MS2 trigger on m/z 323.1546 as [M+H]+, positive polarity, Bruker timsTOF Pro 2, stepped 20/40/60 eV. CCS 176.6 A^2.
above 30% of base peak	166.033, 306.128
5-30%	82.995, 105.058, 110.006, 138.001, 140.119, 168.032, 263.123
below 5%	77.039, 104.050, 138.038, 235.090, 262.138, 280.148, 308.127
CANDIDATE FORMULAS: C13H27N2O3PS (-2.1 ppm), C15H22N4O2S (+3.0 ppm), C12H26N4O2S2 (-7.4 ppm), C19H24ClFO (-8.2 ppm), C12H23F5N2S (-9.0 ppm); 39 CHNOPSFCl formulas within 10 ppm
FORMULA: C15H22N4O2S
FRAGMENTS: 306.128 C15H20N3O2S+; 166.033 C8H8NOS+; 110.006 C5H4NS+
SMILES: C1(CNC(N)=O)CCCCN1C(=O)c1ccc(SCC)nc1
NAME: ({1-[6-(ethylsulfanyl)pyridine-3-carbonyl]piperidin-2-yl}methyl)urea
